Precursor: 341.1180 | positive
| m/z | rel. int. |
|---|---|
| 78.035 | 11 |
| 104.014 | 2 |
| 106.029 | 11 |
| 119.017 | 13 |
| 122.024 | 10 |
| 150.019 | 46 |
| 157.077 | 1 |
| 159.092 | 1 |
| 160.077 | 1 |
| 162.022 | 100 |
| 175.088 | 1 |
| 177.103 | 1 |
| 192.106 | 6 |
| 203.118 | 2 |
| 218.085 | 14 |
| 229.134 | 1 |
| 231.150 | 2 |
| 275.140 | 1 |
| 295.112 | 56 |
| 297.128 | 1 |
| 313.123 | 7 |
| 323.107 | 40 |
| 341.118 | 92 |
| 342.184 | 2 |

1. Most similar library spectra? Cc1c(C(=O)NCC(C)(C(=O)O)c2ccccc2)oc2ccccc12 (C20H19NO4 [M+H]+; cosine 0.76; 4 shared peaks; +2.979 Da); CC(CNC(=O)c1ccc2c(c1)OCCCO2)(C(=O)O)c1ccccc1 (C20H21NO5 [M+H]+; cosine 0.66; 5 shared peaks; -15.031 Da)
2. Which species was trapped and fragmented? [M+H]+
3. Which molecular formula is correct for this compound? C15H20N2O5S
4. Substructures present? carboxylic acid; amide; sulfone; pyridine
5. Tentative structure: CCCCN(C(=O)c1ccc(C(=O)O)nc1)C1CCS(=O)(=O)C1
6. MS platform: Bruker timsTOF Pro 2
7. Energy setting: 20/40/60 eV combined
